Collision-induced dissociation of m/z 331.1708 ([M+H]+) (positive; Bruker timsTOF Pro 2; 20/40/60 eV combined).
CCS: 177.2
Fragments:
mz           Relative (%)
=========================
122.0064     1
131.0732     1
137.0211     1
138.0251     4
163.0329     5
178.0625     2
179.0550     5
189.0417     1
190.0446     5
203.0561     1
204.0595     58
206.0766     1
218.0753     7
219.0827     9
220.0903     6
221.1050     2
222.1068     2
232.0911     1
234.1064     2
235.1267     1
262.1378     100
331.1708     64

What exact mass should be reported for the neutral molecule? 330.1627
State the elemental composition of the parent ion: C16H23N6S+
Fragment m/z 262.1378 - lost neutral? C2H3N3
Give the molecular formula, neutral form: C16H22N6S
Can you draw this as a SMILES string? Cc1nc(NC(C)Cn2cncn2)c2c(CC(C)C)csc2n1
